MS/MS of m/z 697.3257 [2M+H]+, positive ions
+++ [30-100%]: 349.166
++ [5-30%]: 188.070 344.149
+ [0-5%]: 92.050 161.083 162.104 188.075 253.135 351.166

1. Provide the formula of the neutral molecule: C20H20N4O2
2. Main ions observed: 349.166 C20H21N4O2+, 188.070 C11H10NO2+, 162.104 C9H12N3+, 92.050 C6H6N+
3. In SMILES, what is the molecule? c12ccc(OCC)cc1[nH]c(C(=O)N(CCC#N)Cc1cccnc1)c2
4. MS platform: Bruker timsTOF Pro 2
5. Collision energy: stepped 20/40/60 eV
6. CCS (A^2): 258.2
